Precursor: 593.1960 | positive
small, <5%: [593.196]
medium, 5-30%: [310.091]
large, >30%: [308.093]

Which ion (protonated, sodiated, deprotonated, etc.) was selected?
[2M+Na]+
Top-ranked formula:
C13H19NO4S
Instrument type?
Bruker timsTOF Pro 2
CE:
20 eV
Collision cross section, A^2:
233.7
